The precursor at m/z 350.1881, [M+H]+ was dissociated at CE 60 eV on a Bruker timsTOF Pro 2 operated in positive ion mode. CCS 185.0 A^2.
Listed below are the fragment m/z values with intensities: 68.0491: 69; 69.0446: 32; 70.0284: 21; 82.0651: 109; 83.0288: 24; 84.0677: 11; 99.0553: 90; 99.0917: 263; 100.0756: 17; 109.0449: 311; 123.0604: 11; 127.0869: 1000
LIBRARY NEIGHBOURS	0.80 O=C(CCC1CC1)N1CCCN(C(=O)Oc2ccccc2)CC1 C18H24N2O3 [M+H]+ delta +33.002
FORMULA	C18H24FN3O3
DIAGNOSTIC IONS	109.0449 = fluorobenzyl
GROUPS	amide; lactam; benzene ring; piperazine; aryl fluoride
SMILES	CCN1CCN(CC(=O)NCC(C)(C)c2ccccc2F)C(=O)C1=O
